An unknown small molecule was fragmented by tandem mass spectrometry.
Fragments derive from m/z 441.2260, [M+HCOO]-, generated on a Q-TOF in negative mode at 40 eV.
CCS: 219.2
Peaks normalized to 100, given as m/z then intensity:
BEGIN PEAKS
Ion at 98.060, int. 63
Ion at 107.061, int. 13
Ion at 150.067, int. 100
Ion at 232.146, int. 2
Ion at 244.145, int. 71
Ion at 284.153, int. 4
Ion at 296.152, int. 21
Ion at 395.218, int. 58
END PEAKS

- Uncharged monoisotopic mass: 396.2274
- Elemental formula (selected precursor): C22H29N6O4-
- What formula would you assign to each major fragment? 395.218 C21H27N6O2-; 296.152 C16H18N5O-; 284.153 C15H18N5O-; 244.145 C14H18N3O-; 150.067 C7H8N3O-; 107.061 C6H7N2-; 98.060 C5H8NO-
- What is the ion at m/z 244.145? C14H18N3O-
- Which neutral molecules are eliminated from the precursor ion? CH2O2 (formic acid from the adduct) to 395.218
- From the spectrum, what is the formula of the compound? C21H28N6O2
- Ring/double-bond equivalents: 11
- Functional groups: amide; pyrrolidine; imidazole; pyrazole
- Annotation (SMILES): C1(C)(C(=O)NCC2CN(C(=O)c3cnn(C4CC4)c3)CC2c2cncn2C)CC1
